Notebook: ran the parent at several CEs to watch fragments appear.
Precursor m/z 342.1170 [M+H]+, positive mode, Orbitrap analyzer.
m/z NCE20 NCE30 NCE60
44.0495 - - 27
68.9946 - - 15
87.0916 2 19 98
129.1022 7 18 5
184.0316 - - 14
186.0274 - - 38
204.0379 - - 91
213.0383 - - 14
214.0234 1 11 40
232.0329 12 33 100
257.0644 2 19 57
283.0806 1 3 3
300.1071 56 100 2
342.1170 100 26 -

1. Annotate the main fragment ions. 300.1071 C12H13F3N5O+, 257.0644 C10H8F3N4O+, 213.0383 C8H4F3N4+, 186.0274 C7H3F3N3+, 129.1022 C6H13N2O+, 87.0916 C4H11N2+, 68.9946 CF3+, 44.0495 C2H6N+
2. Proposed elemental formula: C14H14F3N5O2
3. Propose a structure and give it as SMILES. CC(=O)N1CCN(C(=O)c2cncc3[nH]c(C(F)(F)F)nc23)CC1
